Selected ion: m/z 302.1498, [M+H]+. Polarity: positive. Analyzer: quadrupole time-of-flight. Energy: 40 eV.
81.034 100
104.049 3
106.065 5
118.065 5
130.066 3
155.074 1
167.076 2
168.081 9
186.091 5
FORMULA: C16H19N3O3
GROUPS: amide, imide, aniline nitrogen, urea, benzene ring, furan
SMILES: CCNC(=O)NC(=O)CN(Cc1ccco1)c1ccccc1
